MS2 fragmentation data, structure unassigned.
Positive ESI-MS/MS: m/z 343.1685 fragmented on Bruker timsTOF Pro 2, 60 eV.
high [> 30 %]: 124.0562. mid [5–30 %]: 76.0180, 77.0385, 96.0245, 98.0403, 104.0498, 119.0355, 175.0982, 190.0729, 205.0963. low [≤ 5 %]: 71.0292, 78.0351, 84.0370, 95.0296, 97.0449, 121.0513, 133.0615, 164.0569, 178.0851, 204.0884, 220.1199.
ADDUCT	[M+H]+
FORMULA	C17H19FN6O
SMILES	CC(NC(=O)c1cc(C(C)(C)C)n2ncnc2n1)c1ncccc1F
